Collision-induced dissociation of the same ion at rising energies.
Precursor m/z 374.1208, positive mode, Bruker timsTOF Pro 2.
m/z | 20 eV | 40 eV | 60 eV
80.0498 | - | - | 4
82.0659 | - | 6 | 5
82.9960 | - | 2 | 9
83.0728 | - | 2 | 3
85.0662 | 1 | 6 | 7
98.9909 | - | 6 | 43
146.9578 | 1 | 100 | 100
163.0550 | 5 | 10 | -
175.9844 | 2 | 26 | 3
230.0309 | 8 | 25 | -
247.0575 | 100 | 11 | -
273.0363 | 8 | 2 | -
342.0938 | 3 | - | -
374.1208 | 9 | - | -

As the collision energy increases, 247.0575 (C9H15N2O2S2+) gives way to 146.9578 (C4H3O2S2+) as the dominant ion.
Which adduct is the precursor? [M+H]+
Predicted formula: C15H23N3O4S2
Elucidated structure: COC1CC(NC(=O)NCC2CCN(S(=O)(=O)c3cccs3)C2)C1
